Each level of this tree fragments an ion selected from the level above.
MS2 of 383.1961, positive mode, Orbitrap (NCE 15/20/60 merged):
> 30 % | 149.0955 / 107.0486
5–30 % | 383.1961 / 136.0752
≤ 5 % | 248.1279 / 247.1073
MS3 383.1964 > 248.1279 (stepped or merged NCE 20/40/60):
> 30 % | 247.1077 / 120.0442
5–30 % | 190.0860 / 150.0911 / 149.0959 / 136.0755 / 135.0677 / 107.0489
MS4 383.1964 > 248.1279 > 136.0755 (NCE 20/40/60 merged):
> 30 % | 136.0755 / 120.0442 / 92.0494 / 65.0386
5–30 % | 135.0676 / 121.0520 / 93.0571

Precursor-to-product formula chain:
C22H27N2O4+ -(C8H9NO)-> C14H18NO3+ -(C6H8O2)-> C8H10NO+
ADDUCT: [M+H]+
FORMULA: C22H26N2O4
SMILES: CCCOc1ccc(CNC(=O)C2CC(=O)N(c3ccc(OC)cc3)C2)cc1
